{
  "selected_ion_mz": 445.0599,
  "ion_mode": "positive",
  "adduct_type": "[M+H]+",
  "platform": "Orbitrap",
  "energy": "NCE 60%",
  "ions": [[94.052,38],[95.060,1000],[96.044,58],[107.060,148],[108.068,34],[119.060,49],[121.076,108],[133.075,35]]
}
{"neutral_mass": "444.0538", "precursor_ion": "C17H16F3N4O3S2+", "fragments": "121.076 C7H9N2+, 107.060 C6H7N2+, 95.060 C5H7N2+", "formula": "C17H15F3N4O3S2", "rdbe": "11", "groups": "aniline nitrogen, sulfonamide, pyridine, piperazine, thiophene, trifluoromethyl", "smiles": "O=S(=O)(c1ccc(-c2cc(C(F)(F)F)on2)s1)N1CCN(c2ccccn2)CC1", "name": "1-(PYRIDIN-2-YL)-4-({5-[5-(TRIFLUOROMETHYL)-1,2-OXAZOL-3-YL]THIOPHEN-2-YL}SULFONYL)PIPERAZINE"}
